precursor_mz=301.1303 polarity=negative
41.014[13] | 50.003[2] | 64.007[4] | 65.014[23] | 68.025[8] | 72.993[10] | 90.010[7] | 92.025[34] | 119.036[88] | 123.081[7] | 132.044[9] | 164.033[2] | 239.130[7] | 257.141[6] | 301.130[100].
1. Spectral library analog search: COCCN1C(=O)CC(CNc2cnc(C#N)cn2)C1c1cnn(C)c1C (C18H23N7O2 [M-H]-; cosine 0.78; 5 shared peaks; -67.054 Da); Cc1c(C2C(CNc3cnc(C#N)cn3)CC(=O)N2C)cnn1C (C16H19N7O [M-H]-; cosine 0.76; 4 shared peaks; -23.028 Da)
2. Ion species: [M-H]-
3. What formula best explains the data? C15H18N4O3
4. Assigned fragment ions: 132.044 C6H4N4-; 123.081 C8H11O-; 119.036 C5H3N4-; 92.025 C4H2N3-; 72.993 C2HO3-
5. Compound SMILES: N#Cc1cncnc1N1CCC(C2CCC(C(=O)O)O2)CC1
6. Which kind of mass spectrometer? Orbitrap ID-X, MSn scans merged into one pseudo-MS2
7. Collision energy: stepped or merged NCE 20/30/40/45/60
